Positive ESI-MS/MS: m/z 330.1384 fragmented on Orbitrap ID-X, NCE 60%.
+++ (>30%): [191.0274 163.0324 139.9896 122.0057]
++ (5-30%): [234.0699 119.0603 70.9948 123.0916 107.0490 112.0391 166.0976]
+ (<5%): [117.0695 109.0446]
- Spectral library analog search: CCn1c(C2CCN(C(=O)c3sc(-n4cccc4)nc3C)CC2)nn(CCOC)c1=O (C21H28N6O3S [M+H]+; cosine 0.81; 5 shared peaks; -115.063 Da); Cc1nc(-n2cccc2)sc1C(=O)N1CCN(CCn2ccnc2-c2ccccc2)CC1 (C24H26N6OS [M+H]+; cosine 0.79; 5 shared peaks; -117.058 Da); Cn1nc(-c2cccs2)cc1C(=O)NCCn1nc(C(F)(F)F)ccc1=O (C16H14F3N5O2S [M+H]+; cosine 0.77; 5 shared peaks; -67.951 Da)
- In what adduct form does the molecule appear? [M+H]+
- What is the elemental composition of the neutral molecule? C16H19N5OS
- Assign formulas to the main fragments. 234.0699 C11H12N3OS+, 191.0274 C9H7N2OS+, 166.0976 C8H12N3O+, 163.0324 C8H7N2S+, 123.0916 C7H11N2+, 119.0603 C7H7N2+
- DBE: 10
- Tentative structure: Cc1cc(C)n(CCNC(=O)c2nc(-n3cccc3)sc2C)n1
